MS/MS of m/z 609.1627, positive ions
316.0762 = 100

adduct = [2M+Na]+
neutral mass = 293.0863
formula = C15H13F2NO3
instrument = Bruker timsTOF Pro 2
collision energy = 20 eV
ccs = 233.5
